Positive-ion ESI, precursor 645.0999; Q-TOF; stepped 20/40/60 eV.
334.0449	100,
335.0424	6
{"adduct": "[2M+Na]+", "formula": "C10H12F3N3O3S", "precursor_ion": "C20H24F6N6NaO6S2+"}
